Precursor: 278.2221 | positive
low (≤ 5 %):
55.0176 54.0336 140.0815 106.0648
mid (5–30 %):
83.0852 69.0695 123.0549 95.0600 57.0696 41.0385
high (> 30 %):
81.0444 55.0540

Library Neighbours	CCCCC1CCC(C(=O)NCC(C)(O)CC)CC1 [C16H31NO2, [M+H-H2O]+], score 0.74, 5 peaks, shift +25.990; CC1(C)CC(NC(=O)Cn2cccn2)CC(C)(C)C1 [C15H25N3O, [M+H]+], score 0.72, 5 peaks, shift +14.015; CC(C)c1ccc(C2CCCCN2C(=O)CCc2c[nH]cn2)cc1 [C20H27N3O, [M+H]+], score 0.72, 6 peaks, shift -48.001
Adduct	[M+H]+
Neutral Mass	277.2154
Formula	C16H27N3O
Precursor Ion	C16H28N3O+
Diagnostic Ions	57.0696 = butyl cation
Smiles	CC1(C)CC(NC(=O)CCc2cn[nH]c2)CC(C)(C)C1
Name	3-(1H-PYRAZOL-4-YL)-N-(3,3,5,5-TETRAMETHYLCYCLOHEXYL)PROPANAMIDE
Instrument	Orbitrap ID-X
Collision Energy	60% (normalized)
